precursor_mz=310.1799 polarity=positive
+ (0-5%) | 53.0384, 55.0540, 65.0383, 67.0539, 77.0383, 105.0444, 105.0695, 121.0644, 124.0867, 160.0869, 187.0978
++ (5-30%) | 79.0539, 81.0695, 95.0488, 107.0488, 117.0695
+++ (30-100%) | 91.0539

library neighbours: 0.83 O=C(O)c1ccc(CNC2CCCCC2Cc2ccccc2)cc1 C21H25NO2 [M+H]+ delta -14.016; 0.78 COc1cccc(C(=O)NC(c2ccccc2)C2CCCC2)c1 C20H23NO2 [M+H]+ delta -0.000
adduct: [M+H]+
neutral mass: 309.1729
formula: C20H23NO2
precursor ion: C20H24NO2+
fragments: 107.0488 C7H7O+; 91.0539 C7H7+; 81.0695 C6H9+
smiles: O=C(COc1ccccc1)NCC1(c2ccccc2)CCCC1
name: 2-phenoxy-N-[(1-phenylcyclopentyl)methyl]acetamide
instrument: Orbitrap ID-X
collision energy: NCE 60%
